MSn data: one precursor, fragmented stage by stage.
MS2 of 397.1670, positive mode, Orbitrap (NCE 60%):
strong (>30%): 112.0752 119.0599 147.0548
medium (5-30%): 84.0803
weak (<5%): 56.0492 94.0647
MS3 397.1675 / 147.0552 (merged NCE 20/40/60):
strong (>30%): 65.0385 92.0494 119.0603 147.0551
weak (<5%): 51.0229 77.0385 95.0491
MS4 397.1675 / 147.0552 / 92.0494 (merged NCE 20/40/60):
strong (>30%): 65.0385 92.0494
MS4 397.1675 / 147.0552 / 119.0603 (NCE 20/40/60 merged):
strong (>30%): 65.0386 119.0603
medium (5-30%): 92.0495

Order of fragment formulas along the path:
C21H22FN4O3+, minus C13H15FN2O2 gives C8H7N2O+, minus C2HNO gives C6H6N+
C21H22FN4O3+, minus C13H15FN2O2 gives C8H7N2O+, minus CO gives C7H7N2+
Adduct	[M+H]+
Formula	C21H21FN4O3
Smiles	O=C(Nc1cccc(F)c1)C1CCN(C(=O)Cn2c(=O)[nH]c3ccccc32)CC1
